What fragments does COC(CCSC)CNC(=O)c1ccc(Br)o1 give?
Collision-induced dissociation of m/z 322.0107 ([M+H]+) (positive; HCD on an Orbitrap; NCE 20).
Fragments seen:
**LARGE [30-100%]** 241.9808 [C9H9BrNO2+]; 289.9843 [C10H13BrNO2S+]
**MEDIUM [5-30%]** 61.0104 [C2H5S+]; 70.0649 [C4H8N+]; 101.0416 [C5H9S+]; 134.0597 [C8H8NO+]; 158.9437; 162.0547 [C9H8NO2+]; 172.9232 [C5H2BrO2+]
**SMALL [0-5%]** 110.0598 [C6H8NO+]; 133.0678 [C6H13OS+]
